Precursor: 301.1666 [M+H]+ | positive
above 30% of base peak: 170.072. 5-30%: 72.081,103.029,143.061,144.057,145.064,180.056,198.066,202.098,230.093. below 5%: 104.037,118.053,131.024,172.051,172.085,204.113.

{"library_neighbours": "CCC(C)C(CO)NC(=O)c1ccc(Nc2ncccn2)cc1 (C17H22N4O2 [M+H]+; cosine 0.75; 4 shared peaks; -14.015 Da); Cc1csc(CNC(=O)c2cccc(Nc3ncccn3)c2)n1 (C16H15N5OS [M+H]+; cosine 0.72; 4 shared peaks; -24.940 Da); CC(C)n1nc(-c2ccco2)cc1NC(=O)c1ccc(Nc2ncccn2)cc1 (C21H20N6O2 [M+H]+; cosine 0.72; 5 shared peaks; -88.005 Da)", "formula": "C16H20N4O2", "smiles": "c1cc(N2CC(OC)CC2C(=O)N2CCCC2)cnc1C#N", "instrument": "Bruker timsTOF Pro 2", "collision_energy": "40 eV", "ccs": "174.1"}
